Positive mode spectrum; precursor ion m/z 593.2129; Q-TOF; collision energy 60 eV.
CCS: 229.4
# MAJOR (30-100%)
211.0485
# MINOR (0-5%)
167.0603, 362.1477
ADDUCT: [2M+Na]+
FORMULA: C15H15N3O3
SMILES: O=C(O)CN(C(=O)c1cc(-c2ccccc2)[nH]n1)C1CC1
